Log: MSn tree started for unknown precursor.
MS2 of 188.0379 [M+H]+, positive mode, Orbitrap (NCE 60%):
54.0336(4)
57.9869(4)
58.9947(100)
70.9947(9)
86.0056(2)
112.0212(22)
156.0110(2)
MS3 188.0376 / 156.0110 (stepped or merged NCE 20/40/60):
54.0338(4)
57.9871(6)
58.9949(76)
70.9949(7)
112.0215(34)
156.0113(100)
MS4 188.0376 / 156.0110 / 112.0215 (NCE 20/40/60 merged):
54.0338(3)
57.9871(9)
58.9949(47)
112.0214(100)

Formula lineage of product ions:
C7H10NO3S+, minus CH4O gives C6H6NO2S+, minus CO2 gives C5H6NS+
1. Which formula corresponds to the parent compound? C7H9NO3S
2. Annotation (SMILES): COC(C)c1ncc(C(=O)O)s1
